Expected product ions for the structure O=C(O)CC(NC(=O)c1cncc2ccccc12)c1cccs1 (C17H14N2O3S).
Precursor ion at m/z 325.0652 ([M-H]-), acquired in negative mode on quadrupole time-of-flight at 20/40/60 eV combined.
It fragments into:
small peaks	247.0884
mid-size peaks	128.0507 153.0016 281.0766
big peaks	171.0561 325.0644
